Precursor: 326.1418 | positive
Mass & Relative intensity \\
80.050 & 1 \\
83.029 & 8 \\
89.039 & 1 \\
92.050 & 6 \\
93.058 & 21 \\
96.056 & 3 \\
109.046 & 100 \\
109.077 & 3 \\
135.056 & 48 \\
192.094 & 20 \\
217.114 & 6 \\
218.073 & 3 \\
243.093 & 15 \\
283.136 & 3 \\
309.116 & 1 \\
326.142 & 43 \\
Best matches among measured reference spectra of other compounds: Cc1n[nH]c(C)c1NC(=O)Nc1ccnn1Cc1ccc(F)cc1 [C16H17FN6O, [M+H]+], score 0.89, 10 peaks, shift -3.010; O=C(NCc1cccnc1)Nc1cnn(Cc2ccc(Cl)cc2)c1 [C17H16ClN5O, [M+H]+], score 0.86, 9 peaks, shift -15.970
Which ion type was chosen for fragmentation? [M+H]+
Formula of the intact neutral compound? C17H16FN5O
Fragmentation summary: 192.094 C10H11FN3+; 135.056 C7H7N2O+; 109.046 C7H6F+
Any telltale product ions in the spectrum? 109.046 = fluorobenzyl
Write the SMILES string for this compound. O=C(NCc1cccnc1)Nc1ccnn1Cc1ccccc1F
Instrument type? Bruker timsTOF Pro 2
Which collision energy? stepped 20/40/60 eV
Collision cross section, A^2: 174.3
